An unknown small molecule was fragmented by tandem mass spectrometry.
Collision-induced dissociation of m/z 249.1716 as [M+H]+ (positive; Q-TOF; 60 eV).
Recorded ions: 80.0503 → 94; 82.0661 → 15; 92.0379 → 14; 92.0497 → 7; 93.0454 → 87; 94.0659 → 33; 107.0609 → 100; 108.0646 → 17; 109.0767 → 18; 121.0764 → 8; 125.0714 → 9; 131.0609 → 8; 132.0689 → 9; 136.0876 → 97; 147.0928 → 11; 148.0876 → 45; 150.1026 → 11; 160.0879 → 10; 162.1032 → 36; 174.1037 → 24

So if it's [M+H]+, the molecule itself is 249.1716 - 1.0073 = 248.1643 Da.
We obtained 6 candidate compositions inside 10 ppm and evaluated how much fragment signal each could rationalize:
C10H21FN4O2 -2.1 ppm, 5%
C13H20N4O +2.5 ppm, 97%
C11H25N2O2P -4.2 ppm, 6%
C13H28S2 +4.4 ppm, 0%
C12H25ClN2O -4.9 ppm, 4%
The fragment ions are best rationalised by C13H20N4O (delta +2.5 ppm, RDBE 6).
Assigned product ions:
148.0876 C8H10N3+, loss of C5H11NO
136.0876 C7H10N3+, loss of C6H11NO
107.0609 C6H7N2+, loss of C7H14N2O
93.0454 C5H5N2+, loss of C8H16N2O
80.0503 C5H6N+, loss of C8H15N3O
Structural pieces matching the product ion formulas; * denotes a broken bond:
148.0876 *CN(C*)c1ncc(C)c(C)n1
107.0609 *c1ncc(C)c(C)n1
The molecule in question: 2-[(4aS,7aR)-4-methyl-octahydropyrrolo[3,4-b][1,4]oxazin-6-yl]-4,5-dimethylpyrimidine (C13H20N4O), SMILES Cc1cnc(N2CC3OCCN(C)C3C2)nc1C.
